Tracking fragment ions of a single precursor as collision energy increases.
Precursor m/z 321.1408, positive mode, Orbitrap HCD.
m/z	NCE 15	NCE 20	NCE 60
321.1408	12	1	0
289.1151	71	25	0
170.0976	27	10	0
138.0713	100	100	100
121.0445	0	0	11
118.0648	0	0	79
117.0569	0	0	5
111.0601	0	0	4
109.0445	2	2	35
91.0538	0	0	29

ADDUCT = [M+H]+
FORMULA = C17H18F2N2O2
SMILES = COC(CNC(=O)NCc1ccc(F)cc1)c1cccc(F)c1
